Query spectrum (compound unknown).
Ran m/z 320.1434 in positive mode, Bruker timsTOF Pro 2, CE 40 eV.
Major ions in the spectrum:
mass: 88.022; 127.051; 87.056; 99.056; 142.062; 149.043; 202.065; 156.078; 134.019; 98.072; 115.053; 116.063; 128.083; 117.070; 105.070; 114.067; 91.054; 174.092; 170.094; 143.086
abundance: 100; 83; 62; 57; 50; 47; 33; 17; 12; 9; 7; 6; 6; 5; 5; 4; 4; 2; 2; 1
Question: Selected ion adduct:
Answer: [M+H]+
Question: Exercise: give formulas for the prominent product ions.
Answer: 127.051 C5H7N2O2+, 88.022 C3H6NS+, 87.056 C3H7N2O+
Question: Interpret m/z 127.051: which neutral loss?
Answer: C11H15NS
Question: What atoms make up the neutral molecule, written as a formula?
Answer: C16H21N3O2S
Question: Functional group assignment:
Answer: amide, tertiary amine, urea, thioether, benzene ring
Question: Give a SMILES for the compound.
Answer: N1CCN(C(=O)CN2CCSC(C)C2c2ccccc2)C1=O
